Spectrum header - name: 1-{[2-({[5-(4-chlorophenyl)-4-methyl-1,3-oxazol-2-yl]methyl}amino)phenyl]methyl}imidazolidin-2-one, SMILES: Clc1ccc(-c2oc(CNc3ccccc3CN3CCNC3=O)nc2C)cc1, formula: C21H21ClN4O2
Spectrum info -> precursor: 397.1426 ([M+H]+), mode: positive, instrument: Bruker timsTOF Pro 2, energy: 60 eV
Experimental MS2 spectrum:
91.0545 (13) [C7H7+] 99.0554 (16) [C4H7N2O+] 101.0388 (11) [C8H5+] 102.0466 (23) [C8H6+] 115.0546 (12) [C9H7+] 116.0619 (15) [C9H8+] 118.0654 (37) [C8H8N+] 130.0652 (10) [C9H8N+] 131.0726 (7) [C9H9N+] 137.0157 (100) 194.0371 (10) [C10H9ClNO+]
